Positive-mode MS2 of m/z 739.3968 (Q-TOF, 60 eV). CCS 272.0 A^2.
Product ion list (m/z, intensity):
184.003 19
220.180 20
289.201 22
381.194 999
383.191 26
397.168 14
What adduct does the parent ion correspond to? [2M+Na]+. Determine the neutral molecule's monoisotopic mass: 358.2039. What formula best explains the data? C16H30N4O3S. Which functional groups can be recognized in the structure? amide; tertiary amine; sulfonamide; piperidine; piperazine. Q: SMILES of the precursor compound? N1(CC(=O)N2CCN(C3CCN(C)CC3)C(C)C2)CCCS1(=O)=O. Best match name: 2-{2-[3-methyl-4-(1-methylpiperidin-4-yl)piperazin-1-yl]-2-oxoethyl}-1lambda6,2-thiazolidine-1,1-dione.
